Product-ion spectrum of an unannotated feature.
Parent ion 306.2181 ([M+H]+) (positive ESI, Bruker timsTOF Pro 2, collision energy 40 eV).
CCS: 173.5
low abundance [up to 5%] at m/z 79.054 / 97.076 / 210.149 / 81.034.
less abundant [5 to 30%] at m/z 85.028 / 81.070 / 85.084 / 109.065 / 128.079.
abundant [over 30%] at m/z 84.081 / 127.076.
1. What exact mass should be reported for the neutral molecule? 305.2103
2. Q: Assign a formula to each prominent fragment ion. 127.076 C7H11O2+; 109.065 C7H9O+; 85.028 C4H5O2+; 84.081 C5H10N+; 81.070 C6H9+
3. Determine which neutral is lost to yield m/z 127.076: C10H17N3
4. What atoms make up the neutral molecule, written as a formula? C17H27N3O2
5. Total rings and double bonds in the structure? 6
6. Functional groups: amide, piperidine, imidazole
7. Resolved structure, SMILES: CCc1nccn1C1CCCN(C(=O)CCC2CCCO2)C1
